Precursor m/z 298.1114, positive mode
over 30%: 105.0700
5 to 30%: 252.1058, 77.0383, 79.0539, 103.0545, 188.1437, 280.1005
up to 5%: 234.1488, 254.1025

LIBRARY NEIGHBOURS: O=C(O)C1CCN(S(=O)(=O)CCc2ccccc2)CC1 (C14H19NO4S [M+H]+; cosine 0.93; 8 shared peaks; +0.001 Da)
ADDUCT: [M+H]+
CANDIDATE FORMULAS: C14H19NO4S (+2.2 ppm), C12H16FN5OS (-6.2 ppm), C6H15F4N5O4 (-6.4 ppm), C11H23NO4S2 (-9.2 ppm); 30 CHNOPSFCl formulas within 10 ppm
FORMULA: C14H19NO4S
DIAGNOSTIC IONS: 77.0383 = phenyl
SMILES: O=C(O)C1CCCN(S(=O)(=O)CCc2ccccc2)C1
NAME: 1-(2-phenylethanesulfonyl)piperidine-3-carboxylic acid
INSTRUMENT: Bruker timsTOF Pro 2
COLLISION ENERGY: 20/40/60 eV combined
CCS: 157.8
